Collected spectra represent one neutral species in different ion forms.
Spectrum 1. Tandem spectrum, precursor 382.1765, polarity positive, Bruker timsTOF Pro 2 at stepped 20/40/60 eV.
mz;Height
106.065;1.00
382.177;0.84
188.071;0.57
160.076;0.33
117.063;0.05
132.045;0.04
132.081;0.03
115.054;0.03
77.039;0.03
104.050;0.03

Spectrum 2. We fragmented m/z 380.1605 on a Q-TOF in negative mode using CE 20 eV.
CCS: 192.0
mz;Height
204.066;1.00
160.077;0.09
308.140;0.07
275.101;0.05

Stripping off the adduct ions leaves 381.1692 from 382.1765 as [M+H]+, 381.1678 from 380.1605 as [M-H]-.
- What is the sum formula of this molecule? C21H23N3O4
- Exercise: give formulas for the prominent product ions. from the [M+H]+ precursor, 188.071 C11H10NO2+, 160.076 C10H10NO+, 132.081 C9H10N+, 132.045 C8H6NO+, 106.065 C7H8N+
- Structure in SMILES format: CC(OC(=O)c1cccc(N2CCCC2=O)c1)C(=O)NCCc1ccncc1
- Name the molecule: 1-{[2-(pyridin-4-yl)ethyl]carbamoyl}ethyl 3-(2-oxopyrrolidin-1-yl)benzoate
